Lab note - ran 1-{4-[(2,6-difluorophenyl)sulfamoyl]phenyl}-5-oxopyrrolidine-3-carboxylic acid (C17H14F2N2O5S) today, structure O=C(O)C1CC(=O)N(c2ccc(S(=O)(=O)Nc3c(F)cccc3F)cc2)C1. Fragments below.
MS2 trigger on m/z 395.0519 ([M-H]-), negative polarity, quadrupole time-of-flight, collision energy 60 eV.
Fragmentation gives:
| 118.0301 | 100 | = C7H4NO-,
| 159.0693 | 35 | = C10H9NO-,
| 134.0245 | 18 |,
| 128.0321 | 17 | = C6H4F2N-,
| 99.0088 | 12 | = C4H3O3-,
| 127.0240 | 12 |,
| 295.0366 | 8 |,
| 211.0674 | 7 |,
| 181.9906 | 7 |,
| 173.0480 | 3 |,
| 91.0423 | 3 | = C6H5N-,
| 231.0740 | 2 |
